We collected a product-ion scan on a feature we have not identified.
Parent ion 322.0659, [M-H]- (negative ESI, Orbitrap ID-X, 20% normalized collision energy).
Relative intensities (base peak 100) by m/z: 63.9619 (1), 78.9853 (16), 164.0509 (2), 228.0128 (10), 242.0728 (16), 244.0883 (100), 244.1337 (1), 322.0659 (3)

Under [M-H]-, neutral M equals 322.0659 + 1.0073 = 323.0732 Da.
Of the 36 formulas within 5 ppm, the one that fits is C14H14FN3O3S (-2.5 ppm, RDBE 9).
Main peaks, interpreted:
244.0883 C13H11FN3O-, loss of CH2O2S
242.0728 C13H9FN3O-, loss of CH4O2S
78.9853 CH3O2S-, loss of C13H10FN3O
Our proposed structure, CS(=O)(=O)N(CC(=O)Nc1cccnc1)c1cccc(F)c1, matches the formula C14H14FN3O3S.
